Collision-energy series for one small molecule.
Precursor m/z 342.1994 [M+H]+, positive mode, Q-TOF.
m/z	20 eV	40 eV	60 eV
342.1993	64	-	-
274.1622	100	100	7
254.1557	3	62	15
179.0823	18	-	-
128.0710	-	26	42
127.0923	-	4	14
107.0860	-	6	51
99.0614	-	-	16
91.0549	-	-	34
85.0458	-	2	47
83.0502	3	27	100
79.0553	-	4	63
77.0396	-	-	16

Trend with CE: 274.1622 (C14H22F2NO2+) dominant early, 83.0502 (C5H7O+) dominant late.
MolecularFormula: C17H25F2N3O2. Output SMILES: O=C(NCCC1CCC(F)(F)CC1)C1OCCC1Cn1cccn1.
